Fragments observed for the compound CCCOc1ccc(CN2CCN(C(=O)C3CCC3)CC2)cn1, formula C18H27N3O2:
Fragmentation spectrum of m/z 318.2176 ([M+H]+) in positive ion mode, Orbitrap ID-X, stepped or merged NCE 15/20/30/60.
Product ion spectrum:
mz[53.0387]=4 (C4H5+)
mz[80.0496]=9 (C5H6N+)
mz[108.0445]=100 (C6H6NO+)
mz[150.0913]=88 (C9H12NO+)
mz[318.2177]=12 (C18H28N3O2+)
